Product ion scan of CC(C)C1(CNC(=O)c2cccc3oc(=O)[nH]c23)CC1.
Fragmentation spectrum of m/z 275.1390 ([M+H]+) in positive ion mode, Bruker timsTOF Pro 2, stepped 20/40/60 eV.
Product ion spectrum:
(275.1406 7) = C15H19N2O3+
(191.0463 7) = C9H7N2O3+
(179.0462 13) = C8H7N2O3+
(162.0199 100) = C8H4NO3+
(134.0246 7) = C7H4NO2+
(114.1289 3) = C7H16N+
(106.0297 20) = C6H4NO+
(97.1023 3) = C7H13+
(78.0350 3) = C5H4N+
